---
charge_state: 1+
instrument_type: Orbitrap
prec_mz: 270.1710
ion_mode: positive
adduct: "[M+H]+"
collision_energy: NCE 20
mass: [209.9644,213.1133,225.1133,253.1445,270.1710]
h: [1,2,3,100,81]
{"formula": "C15H19N5", "smiles": "Cc1ccc2nc(NCCCN)c3ncc(C)n3c2c1"}
